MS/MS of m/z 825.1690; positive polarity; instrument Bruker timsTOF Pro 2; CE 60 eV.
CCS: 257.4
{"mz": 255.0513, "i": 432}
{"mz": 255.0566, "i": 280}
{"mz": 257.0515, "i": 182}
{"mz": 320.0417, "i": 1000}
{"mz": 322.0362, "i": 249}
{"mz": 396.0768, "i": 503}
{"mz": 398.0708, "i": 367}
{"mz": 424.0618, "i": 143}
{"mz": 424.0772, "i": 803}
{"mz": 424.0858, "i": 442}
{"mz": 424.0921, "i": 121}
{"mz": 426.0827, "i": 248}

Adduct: [2M+Na]+
Formula: C18H16ClN5O4
Groups: amide; nitro; benzene ring; aryl chloride
Smiles: CN(Cc1cc([N+](=O)[O-])ccc1Cl)C(=O)CCn1nnc2ccccc2c1=O
